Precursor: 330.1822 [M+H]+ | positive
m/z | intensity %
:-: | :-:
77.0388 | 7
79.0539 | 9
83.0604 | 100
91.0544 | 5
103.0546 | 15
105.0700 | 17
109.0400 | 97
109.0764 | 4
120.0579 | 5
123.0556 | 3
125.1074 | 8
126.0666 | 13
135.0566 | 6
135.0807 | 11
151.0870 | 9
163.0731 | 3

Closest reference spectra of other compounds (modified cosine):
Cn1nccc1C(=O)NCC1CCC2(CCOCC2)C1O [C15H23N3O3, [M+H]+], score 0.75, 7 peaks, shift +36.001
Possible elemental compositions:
C9H25FN7O3P (+2.6 ppm), C18H23N3O3 (+3.0 ppm), C18H26ClF2N (+8.3 ppm), C11H28FN5OS2 (+9.1 ppm); 34 CHNOPSFCl formulas within 10 ppm
Formula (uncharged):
C18H23N3O3
Key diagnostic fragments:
91.0544 = benzyl/tropylium; 77.0388 = phenyl
Unsaturation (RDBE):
9
In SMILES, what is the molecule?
COc1ccc2c(c1)OCCC2NC(=O)c1c(C)n[nH]c1C(C)C
Instrument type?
Bruker timsTOF Pro 2
Energy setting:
60 eV
CCS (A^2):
186.3
